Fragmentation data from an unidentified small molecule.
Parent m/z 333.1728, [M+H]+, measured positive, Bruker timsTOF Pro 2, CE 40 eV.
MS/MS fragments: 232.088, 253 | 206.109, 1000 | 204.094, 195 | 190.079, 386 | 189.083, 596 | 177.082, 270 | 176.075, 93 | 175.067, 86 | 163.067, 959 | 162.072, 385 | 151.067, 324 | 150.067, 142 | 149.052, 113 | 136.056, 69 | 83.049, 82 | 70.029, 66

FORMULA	C17H21FN4O2
NAME	4-(2-cyano-3-fluorophenyl)-N-[(oxolan-2-yl)methyl]piperazine-1-carboxamide
SMILES	N#Cc1c(F)cccc1N1CCN(C(=O)NCC2CCCO2)CC1
